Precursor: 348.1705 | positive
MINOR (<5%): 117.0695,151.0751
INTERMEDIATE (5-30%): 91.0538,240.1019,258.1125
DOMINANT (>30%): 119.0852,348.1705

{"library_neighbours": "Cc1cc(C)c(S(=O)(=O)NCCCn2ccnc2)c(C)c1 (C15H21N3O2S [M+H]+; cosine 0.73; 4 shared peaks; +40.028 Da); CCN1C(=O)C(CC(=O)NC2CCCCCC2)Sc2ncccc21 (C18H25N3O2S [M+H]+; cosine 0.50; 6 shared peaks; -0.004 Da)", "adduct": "[M+H]+", "candidate_formulas": "C21H21N3O2 (-0.4 ppm), C13H25N5O4S (+1.4 ppm), C16H21F4N3O (+3.3 ppm), C14H18FN9O (+4.0 ppm), C10H24ClF2N7O2 (-4.6 ppm); 23 CHNOPSFCl formulas within 5 ppm", "formula": "C21H21N3O2", "diagnostic_ions": "91.0538 = benzyl/tropylium", "smiles": "Cc1ccc(C)c(Cn2cccc(C(=O)Nc3cccc(C)n3)c2=O)c1", "instrument": "Orbitrap ID-X", "collision_energy": "stepped or merged NCE 20/30/45/60"}
